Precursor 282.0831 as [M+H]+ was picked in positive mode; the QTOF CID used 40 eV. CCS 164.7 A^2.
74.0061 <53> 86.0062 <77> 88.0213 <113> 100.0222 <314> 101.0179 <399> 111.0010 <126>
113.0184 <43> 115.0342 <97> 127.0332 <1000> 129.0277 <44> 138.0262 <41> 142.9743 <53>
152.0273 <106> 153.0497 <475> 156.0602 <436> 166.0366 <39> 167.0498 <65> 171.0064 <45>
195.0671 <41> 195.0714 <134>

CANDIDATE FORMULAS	C8H13F2N5O2S (+0.1 ppm), C10H19NO4S2 (+1.0 ppm), C11H15N5S2 (-3.8 ppm), C12H21Cl2NS (-4.8 ppm); 31 CHNOPSFCl formulas within 10 ppm
FORMULA	C11H15N5S2
SMILES	CCc1nsc(N2CCN(c3nccs3)CC2)n1
